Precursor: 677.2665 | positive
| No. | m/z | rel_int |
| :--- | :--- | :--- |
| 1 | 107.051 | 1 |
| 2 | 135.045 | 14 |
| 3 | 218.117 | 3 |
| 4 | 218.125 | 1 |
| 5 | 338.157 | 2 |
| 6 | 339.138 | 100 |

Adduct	[2M+H]+
Formula	C16H22N2O4S
Precursor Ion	C32H45N4O8S2+
Smiles	Cc1ccc(C(=O)N2CCCC(N3CCCS3(=O)=O)C2)cc1O
Instrument	Bruker timsTOF Pro 2
Collision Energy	40 eV
Ccs	243.5
